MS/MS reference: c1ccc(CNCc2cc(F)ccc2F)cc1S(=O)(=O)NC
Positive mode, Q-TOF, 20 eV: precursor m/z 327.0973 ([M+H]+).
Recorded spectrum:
strong (>30%): 127.0362 [C7H5F2+] 155.0171 [C7H7O2S+] 184.0434 [C8H10NO2S+] 327.0988 [C15H17F2N2O2S+]
medium (5-30%): 91.0553
weak (<5%): 142.0470 [C7H6F2N+] 199.0535 [C8H11N2O2S+]
